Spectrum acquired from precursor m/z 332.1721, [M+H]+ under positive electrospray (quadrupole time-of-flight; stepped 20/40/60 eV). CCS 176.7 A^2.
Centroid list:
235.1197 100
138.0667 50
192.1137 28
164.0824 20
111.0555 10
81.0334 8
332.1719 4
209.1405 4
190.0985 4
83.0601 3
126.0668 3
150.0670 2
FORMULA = C16H21N5O3
SMILES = Cn1ccnc(N2CCC(NC(=O)NCc3ccoc3)CC2)c1=O
NAME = 3-[(furan-3-yl)methyl]-1-[1-(4-methyl-3-oxo-3,4-dihydropyrazin-2-yl)piperidin-4-yl]urea
